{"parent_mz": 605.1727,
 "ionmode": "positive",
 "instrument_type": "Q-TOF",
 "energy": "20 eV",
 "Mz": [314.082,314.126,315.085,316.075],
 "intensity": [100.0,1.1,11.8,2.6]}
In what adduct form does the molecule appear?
[2M+Na]+
Best-fit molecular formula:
C15H17NO3S
Assigned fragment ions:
314.082 C15H17NNaO3S+
